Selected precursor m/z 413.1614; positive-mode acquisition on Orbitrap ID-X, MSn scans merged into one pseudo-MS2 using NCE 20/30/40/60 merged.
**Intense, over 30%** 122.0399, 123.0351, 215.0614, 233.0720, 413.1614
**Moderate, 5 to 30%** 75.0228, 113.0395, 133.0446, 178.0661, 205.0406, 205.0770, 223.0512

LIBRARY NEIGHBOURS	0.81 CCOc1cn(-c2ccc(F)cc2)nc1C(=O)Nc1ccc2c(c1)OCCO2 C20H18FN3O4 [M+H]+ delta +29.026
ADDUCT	[M+H]+
CANDIDATE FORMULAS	C18H25ClF4N2O2 (+0.1 ppm), C17H26ClN6O2P (-0.5 ppm), C21H21FN4O4 (-1.4 ppm), C12H28F3N4O4PS (+4.9 ppm); 82 CHNOPSFCl formulas within 5 ppm
FORMULA	C21H21FN4O4
FRAGMENTS	233.0720 C12H10FN2O2+, 215.0614 C12H8FN2O+, 205.0770 C11H10FN2O+, 205.0406 C10H6FN2O2+, 75.0228 C6H3+
SMILES	c1c(OCC)c(C(=O)N2CCN(C(=O)c3ccco3)CC2)nn1-c1ccc(F)cc1
